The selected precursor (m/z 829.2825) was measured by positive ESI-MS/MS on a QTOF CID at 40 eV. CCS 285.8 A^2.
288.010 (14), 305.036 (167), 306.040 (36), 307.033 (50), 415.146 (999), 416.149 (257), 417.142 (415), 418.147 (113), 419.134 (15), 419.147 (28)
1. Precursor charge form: [2M+H]+
2. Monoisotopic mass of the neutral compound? 414.1380
3. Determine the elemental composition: C19H27ClN2O4S
4. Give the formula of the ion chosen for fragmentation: C38H55Cl2N4O8S2+
5. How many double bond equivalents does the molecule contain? 7
6. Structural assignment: O=C(NC1CCCCCCC1)c1cc(S(=O)(=O)N2CCOCC2)ccc1Cl
